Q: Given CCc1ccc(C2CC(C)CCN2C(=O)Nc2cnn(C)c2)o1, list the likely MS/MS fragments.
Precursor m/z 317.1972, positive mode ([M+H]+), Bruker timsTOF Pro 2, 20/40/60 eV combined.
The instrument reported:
69.045	5	C3H5N2+
81.045	7	C4H5N2+
82.052	4	C4H6N2+
96.056	3	C4H6N3+
97.040	4
98.097	12	C6H12N+
107.024	2	C5H3N2O+
109.065	5	C7H9O+
124.051	100	C5H6N3O+
177.128	19	C12H17O+
194.155	13	C12H20NO+
221.140	3	C11H17N4O+
317.198	36	C17H25N4O2+
